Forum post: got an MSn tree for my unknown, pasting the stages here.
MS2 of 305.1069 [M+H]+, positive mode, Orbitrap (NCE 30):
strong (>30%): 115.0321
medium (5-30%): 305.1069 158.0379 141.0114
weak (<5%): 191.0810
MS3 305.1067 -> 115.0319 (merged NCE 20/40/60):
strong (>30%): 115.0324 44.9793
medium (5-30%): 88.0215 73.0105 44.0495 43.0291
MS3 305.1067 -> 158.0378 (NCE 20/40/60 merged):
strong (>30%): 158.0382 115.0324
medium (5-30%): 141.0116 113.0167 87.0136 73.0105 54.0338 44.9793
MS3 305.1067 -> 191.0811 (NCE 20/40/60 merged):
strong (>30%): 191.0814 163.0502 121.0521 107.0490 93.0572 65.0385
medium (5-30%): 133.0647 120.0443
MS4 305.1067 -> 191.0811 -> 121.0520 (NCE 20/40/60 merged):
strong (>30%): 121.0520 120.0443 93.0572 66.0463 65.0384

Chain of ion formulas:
C14H17N4O2S+ -(C10H10N2O2)-> C4H7N2S+
C14H17N4O2S+ -(C9H9NO)-> C5H8N3OS+
C14H17N4O2S+ -(C4H6N2S)-> C10H11N2O2+ -(C3H4NO)-> C7H7NO+
- Suggest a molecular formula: C14H16N4O2S
- What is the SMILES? CCOc1ccccc1C=NNC(=O)c1sc(N)nc1C
